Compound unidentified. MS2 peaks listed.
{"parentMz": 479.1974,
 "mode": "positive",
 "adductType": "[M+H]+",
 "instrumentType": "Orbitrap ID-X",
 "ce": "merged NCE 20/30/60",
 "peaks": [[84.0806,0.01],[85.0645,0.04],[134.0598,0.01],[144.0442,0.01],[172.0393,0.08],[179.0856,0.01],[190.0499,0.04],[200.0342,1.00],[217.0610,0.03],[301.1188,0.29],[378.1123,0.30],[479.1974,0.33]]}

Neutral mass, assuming [M+H]+: 479.1974 - 1.0073 = 478.1901 Da.
Candidates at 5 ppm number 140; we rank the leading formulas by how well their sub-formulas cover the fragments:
C23H32ClN4O3P +0.1 ppm, 100%
C24H32Cl2N4O2 -0.2 ppm, 100%
C23H26N8O2S +0.4 ppm, 100%
C30H26N2O4 +1.8 ppm, 100%
C27H27FN2O5 -0.6 ppm, 83%
Parsimony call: C30H26N2O4 (+1.8 ppm, RDBE 19) beats C24H32Cl2N4O2, which covers the fragments equally but needs more heteroatom kinds.
Subformula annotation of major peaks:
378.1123 C25H16NO3+, loss of C5H11NO
301.1188 C16H17N2O4+, loss of C14H10
217.0610 C11H9N2O3+, loss of C19H18O
200.0342 C11H6NO3+, loss of C19H21NO
190.0499 C10H8NO3+, loss of C20H19NO
172.0393 C10H6NO2+, loss of C20H21NO2
85.0645 C5H9O+, loss of C25H18N2O3
Formula C30H26N2O4 - structure O=C(NCC1CCCO1)c1cccc(N2C(=O)C3C4c5ccccc5C(c5ccccc54)C3C2=O)c1.
